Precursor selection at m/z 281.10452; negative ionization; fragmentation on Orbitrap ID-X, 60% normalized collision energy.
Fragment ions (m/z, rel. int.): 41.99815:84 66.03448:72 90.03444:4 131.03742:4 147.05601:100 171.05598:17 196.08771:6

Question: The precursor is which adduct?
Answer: [M-H]-
Question: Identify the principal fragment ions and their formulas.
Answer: 147.05601 C8H7N2O-; 66.03448 C4H4N-; 41.99815 CNO-
Question: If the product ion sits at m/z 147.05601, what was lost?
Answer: C7H6N2O
Question: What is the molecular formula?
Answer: C15H14N4O2
Question: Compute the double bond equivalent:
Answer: 11
Question: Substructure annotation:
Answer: lactam; urea; benzene ring
Question: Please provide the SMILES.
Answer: CC(=C1C(=O)Nc2ccc(NC(N)=O)cc21)c1ccc[nH]1
